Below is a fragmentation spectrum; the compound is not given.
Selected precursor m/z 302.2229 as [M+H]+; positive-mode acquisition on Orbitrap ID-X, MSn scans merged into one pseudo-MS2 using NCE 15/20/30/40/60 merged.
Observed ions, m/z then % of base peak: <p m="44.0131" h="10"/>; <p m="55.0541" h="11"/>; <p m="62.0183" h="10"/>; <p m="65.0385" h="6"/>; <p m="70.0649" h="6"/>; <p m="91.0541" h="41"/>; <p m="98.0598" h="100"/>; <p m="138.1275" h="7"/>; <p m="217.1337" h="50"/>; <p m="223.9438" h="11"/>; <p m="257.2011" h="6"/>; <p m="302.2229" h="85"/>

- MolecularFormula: C18H27N3O
- Top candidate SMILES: NC(=O)C1(N2CCCCC2)CCN(Cc2ccccc2)CC1
